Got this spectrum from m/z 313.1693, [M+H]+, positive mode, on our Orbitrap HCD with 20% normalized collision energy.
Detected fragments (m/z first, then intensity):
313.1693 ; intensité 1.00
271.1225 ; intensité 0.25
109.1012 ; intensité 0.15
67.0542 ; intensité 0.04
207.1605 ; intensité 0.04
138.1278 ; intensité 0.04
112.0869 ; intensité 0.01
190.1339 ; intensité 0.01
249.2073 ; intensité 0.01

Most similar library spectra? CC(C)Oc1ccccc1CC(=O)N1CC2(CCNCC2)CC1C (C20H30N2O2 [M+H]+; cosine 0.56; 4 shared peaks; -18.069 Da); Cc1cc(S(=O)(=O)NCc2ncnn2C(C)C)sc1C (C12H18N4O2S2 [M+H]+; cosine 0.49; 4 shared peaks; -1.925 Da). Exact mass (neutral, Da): 312.1620. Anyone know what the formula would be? C14H24N4O2S. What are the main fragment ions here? 271.1225 C11H19N4O2S+; 109.1012 C8H13+; 67.0542 C5H7+. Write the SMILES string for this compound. CC(C)n1ncnc1CNS(=O)(=O)CC12CCC(CC1)C2.
